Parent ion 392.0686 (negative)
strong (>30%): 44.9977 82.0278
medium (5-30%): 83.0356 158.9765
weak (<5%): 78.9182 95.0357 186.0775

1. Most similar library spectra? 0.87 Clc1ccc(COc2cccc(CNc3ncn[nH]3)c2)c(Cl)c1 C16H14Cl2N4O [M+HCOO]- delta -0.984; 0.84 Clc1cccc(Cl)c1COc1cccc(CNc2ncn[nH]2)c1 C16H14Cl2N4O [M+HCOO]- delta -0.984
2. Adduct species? [M+HCOO]-
3. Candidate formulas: C16H15Cl2N5 (-0.2 ppm), C12H18N3O5PS (-0.2 ppm), C10H20F2N3O2PS2 (+0.4 ppm), C13H15ClF5NO2 (-2.2 ppm); 51 CHNOPSFCl formulas within 5 ppm
4. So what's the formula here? C16H15Cl2N5
5. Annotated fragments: 83.0356 C2H3N4-, 82.0278 C2H2N4-
6. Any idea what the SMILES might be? c1cc(NCc2c(Cl)cccc2Cl)ccc1CNc1ncn[nH]1
7. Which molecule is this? N-{4-[(2,6-dichlorobenzyl)amino]benzyl}-1H-1,2,4-triazol-5-amine
8. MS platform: Orbitrap ID-X
9. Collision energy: 60% (normalized)
